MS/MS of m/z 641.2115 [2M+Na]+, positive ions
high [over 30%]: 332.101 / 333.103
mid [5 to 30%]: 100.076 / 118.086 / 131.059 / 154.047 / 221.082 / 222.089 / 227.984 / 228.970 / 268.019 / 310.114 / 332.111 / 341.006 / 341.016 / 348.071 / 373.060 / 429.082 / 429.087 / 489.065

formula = C17H15N3O3
smiles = N#Cc1cccc(NCC(=O)Nc2ccc3c(c2)OCCO3)c1
instrument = Bruker timsTOF Pro 2
collision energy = 40 eV
ccs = 239.7
